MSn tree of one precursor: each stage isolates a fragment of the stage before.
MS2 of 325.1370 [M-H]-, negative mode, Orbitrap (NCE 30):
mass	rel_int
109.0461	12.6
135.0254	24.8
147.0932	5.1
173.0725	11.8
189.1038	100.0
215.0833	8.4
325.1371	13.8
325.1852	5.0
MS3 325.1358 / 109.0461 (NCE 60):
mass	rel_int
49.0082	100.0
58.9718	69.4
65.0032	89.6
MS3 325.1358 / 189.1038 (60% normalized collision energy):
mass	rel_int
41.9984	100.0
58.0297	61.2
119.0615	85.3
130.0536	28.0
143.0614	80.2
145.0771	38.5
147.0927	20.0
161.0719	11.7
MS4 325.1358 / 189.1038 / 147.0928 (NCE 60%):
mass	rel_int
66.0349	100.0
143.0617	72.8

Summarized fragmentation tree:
C19H18FN2O2-, minus C12H12N2O2 gives C7H6F-
C19H18FN2O2-, minus C8H5FO gives C11H13N2O-, minus C2H2O gives C9H11N2-
formula: C19H19FN2O2
smiles: CC(=O)Nc1cccc2c1CCCN2C(=O)Cc1cccc(F)c1
